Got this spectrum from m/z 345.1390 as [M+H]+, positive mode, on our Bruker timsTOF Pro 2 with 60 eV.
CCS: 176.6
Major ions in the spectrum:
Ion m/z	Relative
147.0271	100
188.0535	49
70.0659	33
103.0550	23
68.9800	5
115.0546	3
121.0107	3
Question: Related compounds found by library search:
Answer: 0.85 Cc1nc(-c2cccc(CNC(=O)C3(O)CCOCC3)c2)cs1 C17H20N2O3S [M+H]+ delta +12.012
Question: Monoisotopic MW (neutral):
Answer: 344.1307
Question: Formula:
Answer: C17H20N4O2S
Question: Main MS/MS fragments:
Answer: 188.0535 C11H10NS+, 70.0659 C4H8N+, 68.9800 C3HS+
Question: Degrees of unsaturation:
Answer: 10
Question: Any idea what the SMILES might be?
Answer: Cc1nc(-c2cccc(CNC(=O)C3CCCN3C(N)=O)c2)cs1
